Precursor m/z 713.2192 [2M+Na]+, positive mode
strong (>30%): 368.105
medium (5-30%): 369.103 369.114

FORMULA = C17H19N3O3S
PRECURSOR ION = C34H38N6NaO6S2+
INSTRUMENT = Bruker timsTOF Pro 2
COLLISION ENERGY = 20 eV
CCS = 257.8
